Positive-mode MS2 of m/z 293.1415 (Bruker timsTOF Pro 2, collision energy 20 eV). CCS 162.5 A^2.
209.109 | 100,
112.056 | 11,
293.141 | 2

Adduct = [M+H]+
Candidate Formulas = C11H18F2N4O3 (-1.6 ppm), C14H17FN4O2 (+2.3 ppm), C8H19F3N4O4 (-5.5 ppm), C14H26ClO2P (-5.7 ppm); 22 CHNOPSFCl formulas within 10 ppm
Formula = C14H17FN4O2
Fragments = 209.109 C11H14FN2O+; 112.056 C6H7FN+
Rdbe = 8
Smiles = Cc1noc(C2C(C)OCCN2Cc2cncc(F)c2)n1
